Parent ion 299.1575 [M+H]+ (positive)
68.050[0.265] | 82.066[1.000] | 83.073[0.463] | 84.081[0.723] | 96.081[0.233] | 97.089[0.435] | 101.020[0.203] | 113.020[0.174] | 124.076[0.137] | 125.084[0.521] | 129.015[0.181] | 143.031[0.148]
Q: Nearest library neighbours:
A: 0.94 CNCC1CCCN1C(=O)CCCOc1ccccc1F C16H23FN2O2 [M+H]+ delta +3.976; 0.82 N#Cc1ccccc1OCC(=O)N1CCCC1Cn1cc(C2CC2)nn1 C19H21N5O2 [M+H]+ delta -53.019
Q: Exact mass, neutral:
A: 298.1493
Q: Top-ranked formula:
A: C15H20F2N2O2
Q: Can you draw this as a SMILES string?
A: NCC1CCCN1C(=O)CCCOc1ccc(F)cc1F
Q: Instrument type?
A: Bruker timsTOF Pro 2
Q: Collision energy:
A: 60 eV
